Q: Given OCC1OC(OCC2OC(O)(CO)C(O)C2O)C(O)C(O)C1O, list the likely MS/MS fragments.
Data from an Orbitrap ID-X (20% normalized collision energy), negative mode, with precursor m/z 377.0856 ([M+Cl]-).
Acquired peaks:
strong (>30%): 179.055 [C6H11O6-]
medium (5-30%): 89.024 [C3H5O3-] 101.024 [C4H5O3-] 119.034 [C4H7O4-] 161.045 [C6H9O5-] 221.066 [C8H13O7-] 341.108 [C12H21O11-] 377.084
